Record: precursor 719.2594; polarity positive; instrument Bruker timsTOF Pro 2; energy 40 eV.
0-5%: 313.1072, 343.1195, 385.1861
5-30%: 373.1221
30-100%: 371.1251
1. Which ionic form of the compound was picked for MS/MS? [2M+Na]+
2. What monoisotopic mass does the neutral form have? 348.1353
3. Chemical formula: C17H21ClN4O2
4. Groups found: amide; alcohol; benzene ring; pyrrolidine; aryl chloride
5. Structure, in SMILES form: Cc1cc(Cl)c(C(=O)N2CCCC2Cn2cc(CO)nn2)cc1C
6. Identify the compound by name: (1-{[(2S)-1-(2-chloro-4,5-dimethylbenzoyl)pyrrolidin-2-yl]methyl}-1H-1,2,3-triazol-4-yl)methanol
